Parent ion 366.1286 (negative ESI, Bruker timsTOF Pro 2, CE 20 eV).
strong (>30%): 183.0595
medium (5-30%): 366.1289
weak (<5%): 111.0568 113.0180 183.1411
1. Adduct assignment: [M-H]-
2. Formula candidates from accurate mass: C20H21N3O2S (+1.2 ppm), C18H26NO3PS (-3.3 ppm), C18H20F3N3S (+7.8 ppm); 86 CHNOPSFCl formulas within 10 ppm
3. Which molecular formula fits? C20H21N3O2S
4. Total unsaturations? 12
5. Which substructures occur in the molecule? amide, benzene ring, thiazole
6. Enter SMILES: O=C(Nc1nc(CC(=O)Nc2c(C)ccc3ccccc23)cs1)C(C)C
7. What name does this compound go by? 2-methyl-N-(4-{[(2-methylnaphthalen-1-yl)carbamoyl]methyl}-1,3-thiazol-2-yl)propanamide
